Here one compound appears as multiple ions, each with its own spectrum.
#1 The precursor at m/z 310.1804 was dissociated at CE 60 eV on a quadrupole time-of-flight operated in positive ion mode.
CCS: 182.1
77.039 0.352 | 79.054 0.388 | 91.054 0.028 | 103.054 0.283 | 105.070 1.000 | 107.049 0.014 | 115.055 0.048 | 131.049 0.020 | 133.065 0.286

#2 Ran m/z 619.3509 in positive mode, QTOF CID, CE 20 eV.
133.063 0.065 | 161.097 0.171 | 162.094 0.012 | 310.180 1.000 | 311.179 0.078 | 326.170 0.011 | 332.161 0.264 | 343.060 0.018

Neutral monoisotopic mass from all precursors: 309.1731 from 310.1804 as [M+H]+, 309.1718 from 619.3509 as [2M+H]+.
Based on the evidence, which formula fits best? C20H23NO2. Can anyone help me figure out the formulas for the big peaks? from the [2M+H]+ precursor, 310.180 C20H24NO2+; 161.097 C11H13O+; 133.063 C9H9O+. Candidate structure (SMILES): CCOc1cccc(C2CC2NC(=O)c2ccc(C)c(C)c2)c1.
